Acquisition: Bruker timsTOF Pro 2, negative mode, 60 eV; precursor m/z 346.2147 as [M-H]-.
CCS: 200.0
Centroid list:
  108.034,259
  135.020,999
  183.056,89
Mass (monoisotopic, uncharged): 347.2209
What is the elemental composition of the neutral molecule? C19H29N3O3
Which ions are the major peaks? 183.056 C11H7N2O-, 135.020 C6H3N2O2-, 108.034 C5H4N2O-
Double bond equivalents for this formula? 7
Connectivity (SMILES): CCOC1(C(=O)Nc2ccc(OC3CCN(C)CC3)nc2)CCCC1
